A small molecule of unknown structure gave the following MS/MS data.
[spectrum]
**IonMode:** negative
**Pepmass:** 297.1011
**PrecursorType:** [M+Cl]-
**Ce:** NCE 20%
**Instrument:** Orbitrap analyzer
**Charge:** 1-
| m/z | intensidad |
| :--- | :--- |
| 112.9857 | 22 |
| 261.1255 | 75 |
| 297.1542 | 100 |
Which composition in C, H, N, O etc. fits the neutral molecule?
C14H18N2O3
Molecular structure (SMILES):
O=C(NOCc1cccnc1)C12CCCC1OCC2
